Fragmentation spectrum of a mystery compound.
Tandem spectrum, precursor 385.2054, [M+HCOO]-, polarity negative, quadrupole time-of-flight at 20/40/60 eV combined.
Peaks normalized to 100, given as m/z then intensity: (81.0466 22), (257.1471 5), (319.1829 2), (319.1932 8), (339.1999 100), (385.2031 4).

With [M+HCOO]- as the ion type, we get M = 385.2054 - 44.9982 = 340.2072.
With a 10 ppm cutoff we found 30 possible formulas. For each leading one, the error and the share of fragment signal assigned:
C17H26F2N4O -0.8 ppm, 100%
C20H25FN4 +2.6 ppm, 100%
C12H24N10O2 -3.4 ppm, 100%
C10H23F3N10 +3.7 ppm, 100%
C15H28N6OS +7.8 ppm, 100%
Coverage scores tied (C17H26F2N4O, C20H25FN4); formula set to C17H26F2N4O (-0.8 ppm, RDBE 6).
Explained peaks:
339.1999 C17H25F2N4O-, loss of formic acid from the adduct (CH2O2)
319.1932 C17H24FN4O-, loss of CH3FO2
257.1471 C13H19F2N2O-, loss of C5H8N2O2
Match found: C17H26F2N4O / Cc1cnn(C2CCCN(C(=O)NCC3CCC(F)(F)CC3)C2)c1
